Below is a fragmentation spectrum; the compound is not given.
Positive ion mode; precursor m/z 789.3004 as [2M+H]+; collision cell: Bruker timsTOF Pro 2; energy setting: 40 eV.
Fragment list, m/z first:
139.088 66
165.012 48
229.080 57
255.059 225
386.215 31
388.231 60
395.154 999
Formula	C21H22N4O2S
Smiles	Cc1nn(Cc2ccccc2)c2sc(C(=O)N3CCCC4C(=O)NCC43)cc12
